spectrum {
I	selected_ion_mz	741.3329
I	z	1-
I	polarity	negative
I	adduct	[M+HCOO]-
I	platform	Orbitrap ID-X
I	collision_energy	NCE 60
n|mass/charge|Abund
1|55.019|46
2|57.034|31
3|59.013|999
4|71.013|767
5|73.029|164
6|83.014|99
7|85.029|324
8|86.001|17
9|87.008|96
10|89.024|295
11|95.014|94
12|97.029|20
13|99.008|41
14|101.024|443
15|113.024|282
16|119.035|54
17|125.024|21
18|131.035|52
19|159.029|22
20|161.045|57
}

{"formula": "C35H52O14", "smiles": "CC12CCC(OC3OC(CO)C(O)C(OC4OC(CO)C(O)C(O)C4O)C3O)CC1=CCC1C2CCC2(C)C(=C3COC(=O)C3)CCC12O"}
